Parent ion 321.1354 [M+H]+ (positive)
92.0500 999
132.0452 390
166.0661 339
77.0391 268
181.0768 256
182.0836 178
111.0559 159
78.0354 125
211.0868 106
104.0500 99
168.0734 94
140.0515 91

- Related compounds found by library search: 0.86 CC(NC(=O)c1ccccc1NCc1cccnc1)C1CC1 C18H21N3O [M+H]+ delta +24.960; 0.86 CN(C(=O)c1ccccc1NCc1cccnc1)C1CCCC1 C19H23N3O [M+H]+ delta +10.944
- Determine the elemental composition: C18H16N4O2
- Peak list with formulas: 181.0768 C12H9N2+; 166.0661 C12H8N+; 132.0452 C8H6NO+; 92.0500 C6H6N+; 77.0391 C6H5+
- Which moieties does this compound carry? amide, aniline nitrogen, benzene ring, pyridine
- SMILES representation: O=C(Nc1ncccc1O)c1ccccc1NCc1cccnc1
- Instrument: Bruker timsTOF Pro 2
- Which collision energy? 60 eV
- Collision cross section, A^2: 169.2
